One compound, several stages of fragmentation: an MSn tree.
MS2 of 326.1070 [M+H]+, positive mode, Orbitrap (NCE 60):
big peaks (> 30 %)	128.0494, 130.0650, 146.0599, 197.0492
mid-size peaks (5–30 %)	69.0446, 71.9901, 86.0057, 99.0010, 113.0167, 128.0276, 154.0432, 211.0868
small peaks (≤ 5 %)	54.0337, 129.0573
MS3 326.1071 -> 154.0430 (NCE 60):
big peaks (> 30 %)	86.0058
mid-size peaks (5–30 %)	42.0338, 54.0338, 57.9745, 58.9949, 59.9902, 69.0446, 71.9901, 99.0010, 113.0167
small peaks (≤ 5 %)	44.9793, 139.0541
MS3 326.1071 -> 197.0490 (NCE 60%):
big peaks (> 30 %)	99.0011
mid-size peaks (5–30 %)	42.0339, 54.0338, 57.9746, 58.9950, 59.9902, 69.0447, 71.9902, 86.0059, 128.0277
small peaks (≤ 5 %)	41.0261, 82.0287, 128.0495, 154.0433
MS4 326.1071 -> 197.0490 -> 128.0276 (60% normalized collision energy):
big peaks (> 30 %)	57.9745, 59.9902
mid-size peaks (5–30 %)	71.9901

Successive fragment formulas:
C16H16N5OS+ -(C10H8N2O)-> C6H8N3S+
C16H16N5OS+ -(C9H7N)-> C7H9N4OS+ -(C3H3NO)-> C4H6N3S+
1. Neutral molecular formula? C16H15N5OS
2. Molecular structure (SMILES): N1(c2nnc(C)s2)CC(NC(=O)c2ccc3ccccc3n2)C1
